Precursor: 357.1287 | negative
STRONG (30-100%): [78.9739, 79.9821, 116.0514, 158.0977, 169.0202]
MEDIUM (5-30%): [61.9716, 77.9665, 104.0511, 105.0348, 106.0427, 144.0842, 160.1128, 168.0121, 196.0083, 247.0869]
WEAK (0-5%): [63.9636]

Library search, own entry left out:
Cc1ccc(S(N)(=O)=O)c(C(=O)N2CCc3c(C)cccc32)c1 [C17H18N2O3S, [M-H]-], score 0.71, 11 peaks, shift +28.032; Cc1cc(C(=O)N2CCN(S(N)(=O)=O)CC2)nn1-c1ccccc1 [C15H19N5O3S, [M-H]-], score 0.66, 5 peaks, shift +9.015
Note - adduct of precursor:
[M-H]-
Formulas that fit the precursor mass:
C19H22N2O3S (+2.4 ppm), C13H24F2N2O5S (-4.0 ppm), C13H27ClN2O5S (+8.5 ppm), C15H18N8OS (+9.9 ppm); 90 CHNOPSFCl formulas within 10 ppm
Which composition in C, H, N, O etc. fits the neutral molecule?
C19H22N2O3S
Functional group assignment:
amide; sulfonamide; benzene ring
Structure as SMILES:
Cc1ccc(S(N)(=O)=O)c(C(=O)N2CC(C(C)C)c3ccccc32)c1
MS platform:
Bruker timsTOF Pro 2
Which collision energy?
60 eV
Collision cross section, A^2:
188.0
